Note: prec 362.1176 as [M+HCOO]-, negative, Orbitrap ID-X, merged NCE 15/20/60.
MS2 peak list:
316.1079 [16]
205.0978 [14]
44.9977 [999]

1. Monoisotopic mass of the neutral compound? 317.1198
2. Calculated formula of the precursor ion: C17H20N3O4S-
3. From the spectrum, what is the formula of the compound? C16H19N3O2S
4. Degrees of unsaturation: 9
5. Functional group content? amide, secondary amine, benzene ring, pyrrolidine, thiazole
6. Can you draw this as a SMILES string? Cc1nc(COc2cccc(C(=O)NC3CCNC3)c2)cs1
